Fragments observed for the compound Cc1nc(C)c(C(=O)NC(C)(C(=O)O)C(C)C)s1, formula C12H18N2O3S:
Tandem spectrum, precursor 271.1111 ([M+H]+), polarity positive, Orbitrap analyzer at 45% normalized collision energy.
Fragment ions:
<mz_array>44.9794 69.0699 70.9949 73.0106 86.0964 110.0601 112.0217 113.0296 114.0372 140.0165 157.0431 187.0668 203.0615 225.1058</mz_array>
<intensity_array>44 39 133 176 786 168 106 35 656 999 487 93 65 598</intensity_array>
